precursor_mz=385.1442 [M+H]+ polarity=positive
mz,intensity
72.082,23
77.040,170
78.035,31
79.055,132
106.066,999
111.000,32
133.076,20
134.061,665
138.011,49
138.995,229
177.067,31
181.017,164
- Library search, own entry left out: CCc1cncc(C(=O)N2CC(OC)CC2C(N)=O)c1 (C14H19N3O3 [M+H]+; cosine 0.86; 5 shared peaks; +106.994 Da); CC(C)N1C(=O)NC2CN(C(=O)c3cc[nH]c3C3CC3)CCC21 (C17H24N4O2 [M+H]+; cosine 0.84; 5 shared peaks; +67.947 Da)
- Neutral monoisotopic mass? 384.1353
- Formula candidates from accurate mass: C20H21ClN4O2 (+4.2 ppm), C19H21N4O3P (+4.7 ppm), C19H25FO5S (-9.8 ppm); 130 CHNOPSFCl formulas within 10 ppm
- Which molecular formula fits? C20H21ClN4O2
- Main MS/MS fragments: 134.061 C8H8NO+; 106.066 C7H8N+; 77.040 C6H5+
- Putative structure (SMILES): Cc1ccncc1CC(=O)N(Cc1nnc(-c2ccccc2Cl)o1)C(C)C
- Instrument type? Bruker timsTOF Pro 2
- Energy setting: 60 eV
- Collision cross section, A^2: 194.4
